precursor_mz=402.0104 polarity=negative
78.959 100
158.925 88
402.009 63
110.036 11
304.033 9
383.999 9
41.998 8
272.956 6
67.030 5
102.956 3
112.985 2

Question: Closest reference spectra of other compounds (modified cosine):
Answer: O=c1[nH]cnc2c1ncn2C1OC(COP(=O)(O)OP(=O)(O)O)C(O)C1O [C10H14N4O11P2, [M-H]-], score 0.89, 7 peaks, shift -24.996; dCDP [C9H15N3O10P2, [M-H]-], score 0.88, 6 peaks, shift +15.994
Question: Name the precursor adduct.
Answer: [M-H]-
Question: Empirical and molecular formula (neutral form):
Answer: C9H15N3O11P2
Question: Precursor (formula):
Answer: C9H14N3O11P2-
Question: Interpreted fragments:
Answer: 158.925 HO6P2-, 110.036 C4H4N3O-, 78.959 O3P-
Question: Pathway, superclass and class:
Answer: Carbohydrates; Nucleosides; Pyrimidine nucleos(t)ides
Question: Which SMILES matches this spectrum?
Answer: Nc1ccn(C2OC(COP(=O)(O)OP(=O)(O)O)C(O)C2O)c(=O)n1
Question: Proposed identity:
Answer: Cytidine 5'-diphosphate
Question: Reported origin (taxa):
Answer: Homo sapiens
Question: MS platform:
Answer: Orbitrap ID-X, MSn scans merged into one pseudo-MS2
Question: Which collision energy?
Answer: stepped or merged NCE 20/30/40/60
